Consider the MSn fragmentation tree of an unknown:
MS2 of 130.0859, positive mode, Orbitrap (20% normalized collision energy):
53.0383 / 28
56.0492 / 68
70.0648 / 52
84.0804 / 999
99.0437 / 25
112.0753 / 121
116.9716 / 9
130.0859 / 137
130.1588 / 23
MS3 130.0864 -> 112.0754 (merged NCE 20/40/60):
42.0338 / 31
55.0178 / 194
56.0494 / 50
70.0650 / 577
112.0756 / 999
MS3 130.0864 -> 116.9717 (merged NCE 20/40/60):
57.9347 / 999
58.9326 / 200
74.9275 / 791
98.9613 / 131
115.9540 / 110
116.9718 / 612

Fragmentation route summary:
C6H12NO2+ -(H2O)-> C6H10NO+
adduct	[M+H]+
formula	C6H11NO2
smiles	CNC1(C(=O)O)CCC1
